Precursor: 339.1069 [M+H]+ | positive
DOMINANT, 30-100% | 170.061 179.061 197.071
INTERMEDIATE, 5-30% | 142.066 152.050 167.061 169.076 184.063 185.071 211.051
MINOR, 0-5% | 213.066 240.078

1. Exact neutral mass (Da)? 338.0991
2. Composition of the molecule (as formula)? C15H13F3N4O2
3. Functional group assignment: lactam, nitrile, urea, benzene ring, pyrrolidine, trifluoromethyl
4. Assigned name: 4'-cyano-2-oxo-N-(2,2,2-trifluoroethyl)-1,2-dihydrospiro[indole-3,3'-pyrrolidine]-1'-carboxamide
5. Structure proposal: N#CC1CN(C(=O)NCC(F)(F)F)CC12C(=O)Nc1ccccc12
6. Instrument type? Bruker timsTOF Pro 2
7. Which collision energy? 40 eV
8. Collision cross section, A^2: 170.6
